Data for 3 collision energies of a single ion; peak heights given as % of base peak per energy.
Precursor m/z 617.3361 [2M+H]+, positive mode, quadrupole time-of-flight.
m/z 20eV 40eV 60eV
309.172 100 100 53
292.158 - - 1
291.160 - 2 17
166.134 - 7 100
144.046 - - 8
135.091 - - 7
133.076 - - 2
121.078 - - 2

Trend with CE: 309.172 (C18H21N4O+) dominant early, 166.134 (C9H16N3+) dominant late.
{"fragments": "309.172 C18H21N4O+; 291.160 C18H19N4+; 166.134 C9H16N3+", "formula": "C18H20N4O", "smiles": "CN(CC1CCn2ccnc2C1)C(=O)c1cc2ccccc2[nH]1"}
